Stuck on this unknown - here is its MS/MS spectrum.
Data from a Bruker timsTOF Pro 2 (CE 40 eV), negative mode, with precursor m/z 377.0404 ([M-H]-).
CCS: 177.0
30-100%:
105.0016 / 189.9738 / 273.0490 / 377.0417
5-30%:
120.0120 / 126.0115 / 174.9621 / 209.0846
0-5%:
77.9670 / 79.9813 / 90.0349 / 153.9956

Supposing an [M-H]- ion, M works out to 377.0404 + 1.0073 = 378.0477 Da.
Accurate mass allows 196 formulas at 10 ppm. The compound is C14H19ClN2O4S2 (+0.5 ppm, 6 rings plus double bonds).
Taking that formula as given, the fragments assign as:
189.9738 C6H5ClNO2S-, loss of C8H13NO2S
174.9621 C6H4ClO2S-, loss of C8H14N2O2S
153.9956 C6H4NO2S-, loss of C8H14ClNO2S
120.0120 C3H6NO2S-, loss of C11H12ClNO2S
105.0016 C3H5O2S-, loss of C11H13ClN2O2S
Parts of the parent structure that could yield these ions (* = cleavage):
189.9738 *NS(=O)(=O)c1ccccc1Cl
174.9621 *S(=O)(=O)c1ccccc1Cl
153.9956 *NS(=O)(=O)c1ccccc1*
120.0120 *N(*)S(=O)(=O)C1CC1
What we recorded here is 2-chloro-N-[(3R)-1-(cyclopropanesulfonyl)piperidin-3-yl]benzene-1-sulfonamide, with formula C14H19ClN2O4S2 and SMILES O=S(=O)(NC1CCCN(S(=O)(=O)C2CC2)C1)c1ccccc1Cl.
